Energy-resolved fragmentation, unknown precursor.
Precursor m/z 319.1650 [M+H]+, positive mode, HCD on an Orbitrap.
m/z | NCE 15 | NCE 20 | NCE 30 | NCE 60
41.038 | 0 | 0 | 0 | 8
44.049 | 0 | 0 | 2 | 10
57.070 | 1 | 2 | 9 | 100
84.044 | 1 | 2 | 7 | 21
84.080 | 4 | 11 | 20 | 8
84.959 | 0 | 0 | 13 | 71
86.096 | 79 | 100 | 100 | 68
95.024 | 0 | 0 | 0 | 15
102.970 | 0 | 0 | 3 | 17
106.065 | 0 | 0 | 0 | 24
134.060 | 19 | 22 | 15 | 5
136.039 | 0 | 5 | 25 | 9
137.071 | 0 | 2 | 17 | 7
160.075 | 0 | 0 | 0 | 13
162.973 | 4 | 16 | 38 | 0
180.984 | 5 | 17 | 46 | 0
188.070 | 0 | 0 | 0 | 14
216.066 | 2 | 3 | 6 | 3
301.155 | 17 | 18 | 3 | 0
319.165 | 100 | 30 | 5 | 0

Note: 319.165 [C17H23N2O4+] is the top peak at low CE, replaced by 57.070 [C4H9+] once the energy is high.
Q: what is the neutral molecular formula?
C17H22N2O4
Proposed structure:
Cc1ccc(NC(=O)C2CC(=O)N(CC(C)C)C2)cc1C(=O)O
